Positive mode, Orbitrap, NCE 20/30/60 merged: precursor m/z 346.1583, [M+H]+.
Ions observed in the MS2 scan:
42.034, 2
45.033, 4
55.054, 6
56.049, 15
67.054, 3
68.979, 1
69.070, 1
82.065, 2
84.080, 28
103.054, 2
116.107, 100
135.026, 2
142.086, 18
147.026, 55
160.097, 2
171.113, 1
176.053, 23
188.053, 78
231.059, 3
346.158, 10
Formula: C18H23N3O2S
Smiles: COCC1CCN(C(=O)NCc2ccc(-c3csc(C)n3)cc2)C1
